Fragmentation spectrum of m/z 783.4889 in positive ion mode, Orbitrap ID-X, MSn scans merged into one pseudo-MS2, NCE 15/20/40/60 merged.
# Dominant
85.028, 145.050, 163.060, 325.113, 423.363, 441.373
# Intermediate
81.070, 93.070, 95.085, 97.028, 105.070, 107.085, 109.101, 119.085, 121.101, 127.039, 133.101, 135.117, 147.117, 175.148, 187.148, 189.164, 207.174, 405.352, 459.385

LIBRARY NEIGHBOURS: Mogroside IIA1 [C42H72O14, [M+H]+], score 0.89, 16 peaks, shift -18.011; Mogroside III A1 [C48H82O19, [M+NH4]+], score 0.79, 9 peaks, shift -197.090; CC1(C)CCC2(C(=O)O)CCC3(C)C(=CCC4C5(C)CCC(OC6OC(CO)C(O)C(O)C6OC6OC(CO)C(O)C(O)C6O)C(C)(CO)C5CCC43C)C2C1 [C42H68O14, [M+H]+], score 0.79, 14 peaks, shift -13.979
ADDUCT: [M+H-H2O]+
FORMULA: C42H72O14
FRAGMENTS: 441.373 C30H49O2+, 423.363 C30H47O+, 163.060 C6H11O5+, 145.050 C6H9O4+, 85.028 C4H5O2+
SMILES: CC(CCC(OC1OC(CO)C(O)C(O)C1OC1OC(CO)C(O)C(O)C1O)C(C)(C)O)C1CCC2(C)C3CC=C4C(CCC(O)C4(C)C)C3(C)C(O)CC12C
NAME: Mogroside II-A
